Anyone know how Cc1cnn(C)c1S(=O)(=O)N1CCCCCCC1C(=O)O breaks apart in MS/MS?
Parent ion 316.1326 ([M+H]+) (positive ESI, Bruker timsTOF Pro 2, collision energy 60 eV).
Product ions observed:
- high [above 30% of base peak]: 97.076 [C5H9N2+], 112.112 [C7H14N+], 95.061 [C5H7N2+], 81.045 [C4H5N2+], 111.055
- mid [5-30%]: 83.061 [C4H7N2+], 68.050 [C4H6N+], 110.097 [C7H12N+], 95.086 [C7H11+], 70.065 [C4H8N+], 83.086 [C6H11+], 83.073 [C5H9N+], 84.081 [C5H10N+], 124.006 [C2H6NO3S+], 159.022 [C5H7N2O2S+], 77.039 [C6H5+]
Collision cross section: 166.2
